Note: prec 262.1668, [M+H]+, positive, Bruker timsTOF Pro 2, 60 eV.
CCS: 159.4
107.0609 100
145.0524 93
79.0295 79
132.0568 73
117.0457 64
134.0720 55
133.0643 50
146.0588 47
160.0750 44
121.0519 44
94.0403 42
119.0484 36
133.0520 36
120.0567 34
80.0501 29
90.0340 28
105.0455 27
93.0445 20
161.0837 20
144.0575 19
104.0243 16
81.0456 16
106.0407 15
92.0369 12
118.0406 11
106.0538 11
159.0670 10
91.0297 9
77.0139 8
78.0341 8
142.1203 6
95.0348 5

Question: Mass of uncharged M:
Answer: 261.1590
Question: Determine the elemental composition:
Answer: C13H19N5O
Question: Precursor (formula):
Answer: C13H20N5O+
Question: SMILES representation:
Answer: CC(CNc1nccnc1C#N)N1CCOCC1C
